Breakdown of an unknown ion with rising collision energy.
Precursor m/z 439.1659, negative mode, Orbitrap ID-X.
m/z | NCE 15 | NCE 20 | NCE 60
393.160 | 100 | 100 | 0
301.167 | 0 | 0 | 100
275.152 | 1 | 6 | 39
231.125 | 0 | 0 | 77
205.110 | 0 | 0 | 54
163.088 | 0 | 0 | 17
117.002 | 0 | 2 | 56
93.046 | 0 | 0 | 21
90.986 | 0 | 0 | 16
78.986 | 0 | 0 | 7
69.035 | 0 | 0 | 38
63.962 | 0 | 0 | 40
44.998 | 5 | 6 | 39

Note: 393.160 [C18H25N4O4S-] is the top peak at low CE, replaced by 301.167 [C16H21N4O2-] once the energy is high.
Q: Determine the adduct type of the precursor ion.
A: [M+HCOO]-
Q: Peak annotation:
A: 393.160 C18H25N4O4S-; 301.167 C16H21N4O2-; 275.152 C14H19N4O2-; 231.125 C12H15N4O-; 205.110 C10H13N4O-; 163.088 C9H11N2O-; 117.002 C4H5O2S-; 93.046 C5H5N2-
Q: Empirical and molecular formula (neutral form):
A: C18H26N4O4S
Q: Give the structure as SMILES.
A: CC(C)C(=O)Nc1cc(C(=O)N2CCN(C3CCS(=O)(=O)C3)CC2)ccn1
